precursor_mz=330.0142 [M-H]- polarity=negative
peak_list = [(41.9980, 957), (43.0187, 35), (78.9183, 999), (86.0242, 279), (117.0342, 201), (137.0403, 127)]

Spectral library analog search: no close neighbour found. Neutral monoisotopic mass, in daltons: 331.0219. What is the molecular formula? C13H15BrFNO3. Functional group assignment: amide, alcohol, benzene ring, aryl fluoride, aryl bromide. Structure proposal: CC(O)(C(=O)NC1CC(O)C1)c1ccc(F)c(Br)c1. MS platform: Orbitrap ID-X. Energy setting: NCE 60%.
